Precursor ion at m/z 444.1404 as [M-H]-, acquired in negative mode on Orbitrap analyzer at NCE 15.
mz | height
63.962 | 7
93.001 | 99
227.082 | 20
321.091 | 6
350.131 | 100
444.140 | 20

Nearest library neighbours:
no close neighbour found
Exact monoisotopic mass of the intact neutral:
445.1472
Candidate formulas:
C15H29F5NO4PS (+0.4 ppm), C22H24FN3O4S (+1.2 ppm), C18H23F3N5O3P (-3.1 ppm), C15H21F2N9O3S (+4.6 ppm); 110 CHNOPSFCl formulas within 5 ppm
Suggest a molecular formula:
C22H24FN3O4S
Proposed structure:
CCS(=O)(=O)N1CCCc2cc(NC(=O)C3CC(=O)N(c4ccc(F)cc4)C3)ccc21
